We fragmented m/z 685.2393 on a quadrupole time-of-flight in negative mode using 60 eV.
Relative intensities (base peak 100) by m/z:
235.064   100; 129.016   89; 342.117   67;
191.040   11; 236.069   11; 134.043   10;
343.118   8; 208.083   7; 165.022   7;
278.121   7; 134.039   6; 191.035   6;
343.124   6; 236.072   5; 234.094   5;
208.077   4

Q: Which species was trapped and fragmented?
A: [2M-H]-
Q: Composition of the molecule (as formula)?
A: C16H19F2NO5
Q: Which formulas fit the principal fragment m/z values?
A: 129.016 C6H3F2O-
Q: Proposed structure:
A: CC(C)C(Oc1ccc(F)cc1F)C(=O)N1CCOC(C(=O)O)C1
Q: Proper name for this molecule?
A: 4-[2-(2,4-difluorophenoxy)-3-methylbutanoyl]morpholine-2-carboxylic acid
